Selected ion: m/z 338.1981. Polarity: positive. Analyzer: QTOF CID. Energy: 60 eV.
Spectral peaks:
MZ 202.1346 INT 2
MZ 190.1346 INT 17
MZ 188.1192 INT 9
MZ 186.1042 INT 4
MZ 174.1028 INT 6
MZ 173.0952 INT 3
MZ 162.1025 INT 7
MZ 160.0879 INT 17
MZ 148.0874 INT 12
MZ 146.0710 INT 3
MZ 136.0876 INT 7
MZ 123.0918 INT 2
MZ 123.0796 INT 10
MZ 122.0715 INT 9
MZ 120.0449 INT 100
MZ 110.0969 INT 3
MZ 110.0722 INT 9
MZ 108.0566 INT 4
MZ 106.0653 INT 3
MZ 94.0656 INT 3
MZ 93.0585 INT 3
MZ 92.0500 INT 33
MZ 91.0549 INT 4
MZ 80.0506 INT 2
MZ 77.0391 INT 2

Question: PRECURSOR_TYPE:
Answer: [M+H]+
Question: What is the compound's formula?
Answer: C19H23N5O
Question: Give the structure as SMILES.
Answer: O=C(Cc1ccncc1)N1CC(c2nc(C3CC3)n[nH]2)C(C2CC2)C1
